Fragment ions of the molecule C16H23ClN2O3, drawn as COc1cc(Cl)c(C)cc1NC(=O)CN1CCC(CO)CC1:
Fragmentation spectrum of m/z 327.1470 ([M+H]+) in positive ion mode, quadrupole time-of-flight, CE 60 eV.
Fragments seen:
128.107 100 C7H14NO+
110.097 35 C7H12N+
83.049 29 C5H7O+
67.055 18 C5H7+
95.073 17 C6H9N+
82.065 14 C5H8N+
94.065 13 C6H8N+
108.081 9 C7H10N+
